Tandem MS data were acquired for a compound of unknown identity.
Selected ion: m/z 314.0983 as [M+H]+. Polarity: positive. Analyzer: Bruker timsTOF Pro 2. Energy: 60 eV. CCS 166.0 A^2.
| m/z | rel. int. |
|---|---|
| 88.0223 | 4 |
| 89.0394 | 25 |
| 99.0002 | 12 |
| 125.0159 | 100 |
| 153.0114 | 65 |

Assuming [M+H]+, what neutral mass results? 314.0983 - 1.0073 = 313.0910 Da.
Elemental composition C15H20ClNO2S (+2.2 ppm, RDBE 6), picked from 54 formulas within 10 ppm.
Formulas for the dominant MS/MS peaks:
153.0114 C8H6ClO+, loss of C7H15NOS
125.0159 C7H6Cl+, loss of C8H15NO2S; chlorobenzyl
89.0394 C7H5+, loss of C8H16ClNO2S
88.0223 C3H6NS+, loss of C12H15ClO2
Q: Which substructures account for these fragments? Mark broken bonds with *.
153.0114 *C(=O)c1ccc(C)cc1Cl
125.0159 *c1ccc(C)cc1Cl
89.0394 *c1ccc(C)cc1*
What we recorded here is 4-(2-chloro-4-methylbenzoyl)-7,7-dimethyl-1lambda4,4-thiazepan-1-one, with formula C15H20ClNO2S and SMILES Cc1ccc(C(=O)N2CCS(=O)C(C)(C)CC2)c(Cl)c1.
